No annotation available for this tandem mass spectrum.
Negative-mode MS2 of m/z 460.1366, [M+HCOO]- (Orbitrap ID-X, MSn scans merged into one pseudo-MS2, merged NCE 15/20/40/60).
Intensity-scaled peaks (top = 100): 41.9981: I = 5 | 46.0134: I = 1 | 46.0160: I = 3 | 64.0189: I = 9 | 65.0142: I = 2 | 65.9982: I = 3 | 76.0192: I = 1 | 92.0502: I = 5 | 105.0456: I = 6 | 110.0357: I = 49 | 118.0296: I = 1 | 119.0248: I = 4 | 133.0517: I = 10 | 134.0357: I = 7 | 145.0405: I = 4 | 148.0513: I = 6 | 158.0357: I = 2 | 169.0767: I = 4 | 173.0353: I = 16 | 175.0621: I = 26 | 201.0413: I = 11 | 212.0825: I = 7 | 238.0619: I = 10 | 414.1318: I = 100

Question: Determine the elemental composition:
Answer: C21H17N7O3
Question: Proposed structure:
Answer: Cc1c(C(=O)Nc2cccc(C(=O)Nc3ccncc3)c2)cnn1-c1ccc(=O)[nH]n1
